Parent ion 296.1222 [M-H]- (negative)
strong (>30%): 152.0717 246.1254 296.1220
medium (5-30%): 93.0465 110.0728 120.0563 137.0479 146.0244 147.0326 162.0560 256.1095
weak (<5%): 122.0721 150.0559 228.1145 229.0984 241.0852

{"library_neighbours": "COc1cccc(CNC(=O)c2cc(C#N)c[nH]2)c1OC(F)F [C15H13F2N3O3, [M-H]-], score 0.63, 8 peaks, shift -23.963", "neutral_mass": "297.1289", "formula": "C14H17F2N3O2", "fragments": "246.1254 C13H16N3O2-, 152.0717 C8H10NO2-, 110.0728 C5H8N3-", "smiles": "COc1ccc(OC(F)F)c(CNC(C)c2ncc[nH]2)c1", "name": "{[2-(difluoromethoxy)-5-methoxyphenyl]methyl}[1-(1H-imidazol-2-yl)ethyl]amine", "instrument": "Bruker timsTOF Pro 2", "collision_energy": "20 eV", "ccs": "160.9"}
